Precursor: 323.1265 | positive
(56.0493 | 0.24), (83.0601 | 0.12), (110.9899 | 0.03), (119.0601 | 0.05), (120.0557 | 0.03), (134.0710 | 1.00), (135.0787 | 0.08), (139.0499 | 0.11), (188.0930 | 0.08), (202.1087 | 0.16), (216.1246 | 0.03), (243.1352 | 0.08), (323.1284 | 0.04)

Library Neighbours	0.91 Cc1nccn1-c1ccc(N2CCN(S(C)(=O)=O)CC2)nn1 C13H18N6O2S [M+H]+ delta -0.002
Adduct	[M+NH4]+
Candidate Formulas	C10H21F2NO3S2 (-1.4 ppm), C15H16ClN3O2 (-1.4 ppm), C7H18Cl2FN7O (-2.4 ppm), C13H20FNO2S2 (+2.4 ppm), C11H17FN3O4P (-4.6 ppm); 21 CHNOPSFCl formulas within 5 ppm
Formula	C15H16ClN3O2
Groups	amide; benzene ring; aryl chloride
Smiles	O=C(Nc1nnc(-c2ccccc2Cl)o1)C1CCCCC1
Name	N-[5-(2-chlorophenyl)-1,3,4-oxadiazol-2-yl]cyclohexanecarboxamide
Instrument	Orbitrap ID-X
Collision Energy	NCE 60%
